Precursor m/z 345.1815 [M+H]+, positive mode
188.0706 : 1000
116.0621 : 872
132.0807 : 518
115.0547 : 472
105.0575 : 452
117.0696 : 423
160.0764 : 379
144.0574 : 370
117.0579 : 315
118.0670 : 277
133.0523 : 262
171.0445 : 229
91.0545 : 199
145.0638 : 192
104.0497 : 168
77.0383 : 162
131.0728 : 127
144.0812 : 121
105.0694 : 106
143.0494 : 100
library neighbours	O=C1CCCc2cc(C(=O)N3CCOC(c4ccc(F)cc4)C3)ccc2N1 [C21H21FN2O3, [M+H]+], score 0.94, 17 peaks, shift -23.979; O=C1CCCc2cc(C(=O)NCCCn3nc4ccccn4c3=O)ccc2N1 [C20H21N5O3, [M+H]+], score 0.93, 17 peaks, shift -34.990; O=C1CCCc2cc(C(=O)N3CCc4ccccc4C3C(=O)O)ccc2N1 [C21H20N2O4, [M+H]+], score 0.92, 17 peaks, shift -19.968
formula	C19H24N2O4
smiles	O=C1CCCc2cc(C(=O)NC3CCOC34CCOCC4)ccc2N1
name	N-{1,8-dioxaspiro[4.5]decan-4-yl}-2-oxo-2,3,4,5-tetrahydro-1H-1-benzazepine-7-carboxamide
instrument	Bruker timsTOF Pro 2
collision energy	60 eV
ccs	189.1
